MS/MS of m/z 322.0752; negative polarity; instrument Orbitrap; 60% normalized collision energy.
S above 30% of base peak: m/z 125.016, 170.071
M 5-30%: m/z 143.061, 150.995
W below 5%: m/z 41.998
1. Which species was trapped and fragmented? [M-H]-
2. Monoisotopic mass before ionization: 323.0825
3. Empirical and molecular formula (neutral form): C18H14ClN3O
4. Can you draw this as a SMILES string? O=C(Cc1ccc(Cl)cc1)Nc1cnc(-c2ccccc2)nc1
